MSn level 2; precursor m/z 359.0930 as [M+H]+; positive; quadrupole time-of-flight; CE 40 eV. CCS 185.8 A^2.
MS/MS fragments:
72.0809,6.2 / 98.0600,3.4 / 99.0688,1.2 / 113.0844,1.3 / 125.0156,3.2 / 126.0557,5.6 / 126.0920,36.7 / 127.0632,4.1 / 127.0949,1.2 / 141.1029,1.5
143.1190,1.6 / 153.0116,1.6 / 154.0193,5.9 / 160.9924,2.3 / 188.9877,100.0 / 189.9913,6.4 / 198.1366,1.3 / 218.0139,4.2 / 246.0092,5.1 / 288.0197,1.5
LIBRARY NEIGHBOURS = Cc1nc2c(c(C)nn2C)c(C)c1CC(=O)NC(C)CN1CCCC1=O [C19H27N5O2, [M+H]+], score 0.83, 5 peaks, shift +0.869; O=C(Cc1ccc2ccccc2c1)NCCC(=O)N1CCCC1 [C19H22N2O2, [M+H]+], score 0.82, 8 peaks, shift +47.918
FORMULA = C16H20Cl2N2O3
FRAGMENTS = 188.9877 C8H7Cl2O+; 126.0920 C7H12NO+; 72.0809 C4H10N+
SMILES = CC(Oc1ccc(Cl)cc1Cl)C(=O)NCCC(=O)N1CCCC1
